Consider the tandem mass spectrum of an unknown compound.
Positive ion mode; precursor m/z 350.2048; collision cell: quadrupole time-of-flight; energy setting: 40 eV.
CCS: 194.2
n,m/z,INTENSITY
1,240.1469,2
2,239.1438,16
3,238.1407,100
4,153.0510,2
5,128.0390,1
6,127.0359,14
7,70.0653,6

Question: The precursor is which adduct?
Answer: [M+H]+
Question: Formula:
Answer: C19H25F2N3O
Question: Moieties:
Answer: tertiary amine, benzene ring, piperidine, aryl fluoride
Question: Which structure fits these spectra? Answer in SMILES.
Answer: Fc1ccc(CCC2CCN(Cc3nnc(C(C)C)o3)CC2)c(F)c1
Question: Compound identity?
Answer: 4-[2-(2,4-difluorophenyl)ethyl]-1-{[5-(propan-2-yl)-1,3,4-oxadiazol-2-yl]methyl}piperidine
